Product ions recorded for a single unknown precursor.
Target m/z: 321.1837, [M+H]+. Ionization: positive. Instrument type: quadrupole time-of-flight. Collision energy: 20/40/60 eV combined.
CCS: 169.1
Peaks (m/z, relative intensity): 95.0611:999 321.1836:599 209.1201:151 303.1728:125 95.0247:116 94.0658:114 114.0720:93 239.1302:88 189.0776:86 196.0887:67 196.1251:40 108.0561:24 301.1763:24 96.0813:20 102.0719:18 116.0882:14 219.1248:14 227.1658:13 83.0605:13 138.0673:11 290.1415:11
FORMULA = C15H21FN6O
SMILES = CN(CC1CC(F)CN1Cc1nccn1C)C(=O)c1cc[nH]n1
